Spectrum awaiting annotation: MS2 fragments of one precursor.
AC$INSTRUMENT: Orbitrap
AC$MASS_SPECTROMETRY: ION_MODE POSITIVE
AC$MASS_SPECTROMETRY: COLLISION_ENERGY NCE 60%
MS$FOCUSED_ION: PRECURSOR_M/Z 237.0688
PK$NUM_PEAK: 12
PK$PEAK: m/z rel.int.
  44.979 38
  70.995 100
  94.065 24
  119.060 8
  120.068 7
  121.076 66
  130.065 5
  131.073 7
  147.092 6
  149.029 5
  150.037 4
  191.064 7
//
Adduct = [M+H]+
Formula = C11H12N2O2S
Smiles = Cc1ccc(C)n1-c1nc(CC(=O)O)cs1
